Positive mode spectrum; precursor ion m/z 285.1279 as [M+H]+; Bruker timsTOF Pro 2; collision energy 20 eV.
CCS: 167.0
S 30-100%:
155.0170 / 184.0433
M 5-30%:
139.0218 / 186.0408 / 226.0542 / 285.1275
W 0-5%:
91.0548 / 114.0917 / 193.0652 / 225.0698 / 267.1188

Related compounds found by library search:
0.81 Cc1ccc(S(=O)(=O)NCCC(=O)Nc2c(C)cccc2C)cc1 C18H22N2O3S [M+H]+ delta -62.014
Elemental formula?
C13H20N2O3S
Best-matching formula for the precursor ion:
C13H21N2O3S+
Neutral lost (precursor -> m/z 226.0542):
C3H9N
Sum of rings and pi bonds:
5
Functional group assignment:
amide; sulfonamide; benzene ring
Annotated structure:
Cc1ccc(S(=O)(=O)NCCC(=O)NC(C)C)cc1
Identify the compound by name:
3-(4-methylbenzenesulfonamido)-N-(propan-2-yl)propanamide
